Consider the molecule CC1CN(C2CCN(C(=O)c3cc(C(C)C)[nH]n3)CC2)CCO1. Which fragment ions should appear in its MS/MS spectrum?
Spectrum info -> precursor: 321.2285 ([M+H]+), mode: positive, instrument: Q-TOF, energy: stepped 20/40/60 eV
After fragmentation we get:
84.081 53
94.053 25
122.048 58
137.071 999
166.098 39
220.145 93
238.155 89
321.229 405
